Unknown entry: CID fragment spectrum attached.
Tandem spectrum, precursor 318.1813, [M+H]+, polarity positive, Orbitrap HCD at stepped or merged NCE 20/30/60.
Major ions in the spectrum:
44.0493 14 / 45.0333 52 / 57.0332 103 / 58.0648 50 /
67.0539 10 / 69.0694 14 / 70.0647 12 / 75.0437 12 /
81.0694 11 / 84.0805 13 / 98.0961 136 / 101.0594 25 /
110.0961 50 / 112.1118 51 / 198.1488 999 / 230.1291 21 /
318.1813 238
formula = C17H23N3O3
smiles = N#Cc1ccnc(OCC2CCN(CC3COCCO3)CC2)c1
